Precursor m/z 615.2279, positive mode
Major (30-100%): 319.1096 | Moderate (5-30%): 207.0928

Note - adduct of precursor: [2M+Na]+. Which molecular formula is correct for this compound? C14H20N2O3S. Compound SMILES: CC(NC(=O)C1CC1C(=O)O)c1nc(C(C)(C)C)cs1. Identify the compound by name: 2-{[1-(4-tert-butyl-1,3-thiazol-2-yl)ethyl]carbamoyl}cyclopropane-1-carboxylic acid. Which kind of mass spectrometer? Bruker timsTOF Pro 2. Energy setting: stepped 20/40/60 eV. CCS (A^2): 235.8.
